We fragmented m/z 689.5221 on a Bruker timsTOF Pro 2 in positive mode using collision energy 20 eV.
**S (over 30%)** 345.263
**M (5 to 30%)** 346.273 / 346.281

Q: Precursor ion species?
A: [2M+H]+
Q: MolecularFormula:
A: C20H32N4O
Q: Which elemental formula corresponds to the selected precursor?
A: C40H65N8O2+
Q: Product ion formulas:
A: 345.263 C20H33N4O+
